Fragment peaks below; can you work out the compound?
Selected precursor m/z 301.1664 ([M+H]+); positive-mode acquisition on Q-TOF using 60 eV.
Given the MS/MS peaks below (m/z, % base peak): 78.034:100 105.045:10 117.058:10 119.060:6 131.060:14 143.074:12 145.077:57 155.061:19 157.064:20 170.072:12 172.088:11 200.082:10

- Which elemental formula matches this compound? C16H20N4O2
- Please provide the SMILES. CCc1c(C(=O)NCC2CCCO2)cnn1-c1ccccn1
